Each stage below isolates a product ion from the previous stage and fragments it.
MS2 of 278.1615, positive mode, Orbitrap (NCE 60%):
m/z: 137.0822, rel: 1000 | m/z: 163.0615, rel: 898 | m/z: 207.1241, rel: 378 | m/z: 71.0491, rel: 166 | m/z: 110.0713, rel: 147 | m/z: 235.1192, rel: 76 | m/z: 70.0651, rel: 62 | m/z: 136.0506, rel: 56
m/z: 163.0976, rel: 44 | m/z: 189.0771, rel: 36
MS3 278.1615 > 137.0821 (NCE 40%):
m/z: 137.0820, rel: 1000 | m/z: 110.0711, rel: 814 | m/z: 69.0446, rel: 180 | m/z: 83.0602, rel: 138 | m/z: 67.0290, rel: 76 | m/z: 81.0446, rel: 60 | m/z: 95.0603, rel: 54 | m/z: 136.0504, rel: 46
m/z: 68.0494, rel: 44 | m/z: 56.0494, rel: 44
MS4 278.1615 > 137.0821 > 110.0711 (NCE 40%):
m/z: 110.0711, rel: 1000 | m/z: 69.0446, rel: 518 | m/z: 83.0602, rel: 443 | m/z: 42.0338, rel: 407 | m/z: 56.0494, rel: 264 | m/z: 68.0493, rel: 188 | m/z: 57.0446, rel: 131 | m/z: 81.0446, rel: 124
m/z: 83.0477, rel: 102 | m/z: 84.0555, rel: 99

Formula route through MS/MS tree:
C13H20N5O2+ -(C7H11NO2)-> C6H9N4+ -(CHN)-> C5H8N3+
- Ionization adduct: [M+H]+
- Molecular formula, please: C13H19N5O2
- Connectivity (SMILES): O=C(Nc1cnc(N2CCNCC2)nc1)C1CCCO1
